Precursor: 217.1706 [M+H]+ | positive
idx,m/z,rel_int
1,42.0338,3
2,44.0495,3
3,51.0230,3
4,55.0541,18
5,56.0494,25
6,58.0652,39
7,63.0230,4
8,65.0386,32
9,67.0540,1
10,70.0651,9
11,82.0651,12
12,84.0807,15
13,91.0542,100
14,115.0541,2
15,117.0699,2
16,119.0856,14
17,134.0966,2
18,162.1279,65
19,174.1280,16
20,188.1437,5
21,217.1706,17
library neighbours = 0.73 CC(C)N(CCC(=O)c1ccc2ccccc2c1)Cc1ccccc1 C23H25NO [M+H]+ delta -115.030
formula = C14H20N2
fragments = 162.1279 C11H16N+, 91.0542 C7H7+, 65.0386 C5H5+, 58.0652 C3H8N+, 56.0494 C3H6N+
groups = secondary amine; benzene ring; piperidine
smiles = c1ccc(C2CC2NC2CCNCC2)cc1
name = GSK-LSD1
instrument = Orbitrap ID-X, MSn scans merged into one pseudo-MS2
collision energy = merged NCE 15/20/40/60
